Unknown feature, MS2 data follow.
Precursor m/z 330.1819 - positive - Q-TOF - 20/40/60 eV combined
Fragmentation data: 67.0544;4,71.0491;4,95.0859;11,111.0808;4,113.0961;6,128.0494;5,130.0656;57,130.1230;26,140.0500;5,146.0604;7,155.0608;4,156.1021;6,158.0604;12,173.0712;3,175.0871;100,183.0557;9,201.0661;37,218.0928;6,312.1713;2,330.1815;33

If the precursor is [M+H]+, then M = 330.1819 - 1.0073 = 329.1746 Da.
Mass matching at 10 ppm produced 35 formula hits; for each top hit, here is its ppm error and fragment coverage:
C11H23N9OS 0.0 ppm, 74%
C9H25FN7O3P +1.7 ppm, 96%
C18H23N3O3 +2.1 ppm, 100%
Selected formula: C18H23N3O3 (error +2.1 ppm, RDBE 9).
Interpreting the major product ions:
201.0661 C11H9N2O2+, loss of C7H15NO
175.0871 C10H11N2O+, loss of C8H13NO2
158.0604 C10H8NO+, loss of C8H16N2O2
130.1230 C7H16NO+, loss of C11H8N2O2
130.0656 C9H8N+, loss of C9H16N2O3
Fragment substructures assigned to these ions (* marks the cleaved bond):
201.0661 *C(=O)NCc1cc(=O)[nH]c2ccccc12
175.0871 *NCc1cc(=O)[nH]c2ccccc12
158.0604 *Cc1cc(=O)[nH]c2ccccc12
130.1230 *NCCC1CCCCO1
Verdict: O=C(NCCC1CCCCO1)NCc1cc(=O)[nH]c2ccccc12 (formula C18H23N3O3).
